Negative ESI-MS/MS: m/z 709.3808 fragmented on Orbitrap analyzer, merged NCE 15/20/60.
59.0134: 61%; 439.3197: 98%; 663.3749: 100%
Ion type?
[M+HCOO]-
Predicted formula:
C36H56O11
Peak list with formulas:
663.3749 C36H55O11-, 439.3197 C29H43O3-, 59.0134 C2H3O2-
Class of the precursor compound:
Triterpenoids
Biosynthetic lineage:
Terpenoids > Triterpenoids
Enter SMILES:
CC1(C)CCC2(C(=O)OC3OC(CO)C(O)C(O)C3O)CCC3(C)C(=CCC4C5(C)CCC(O)C(C)(C(=O)O)C5CCC43C)C2C1O
Common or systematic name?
Ilexhainanoside D
Which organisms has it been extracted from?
Ilex hainanensis
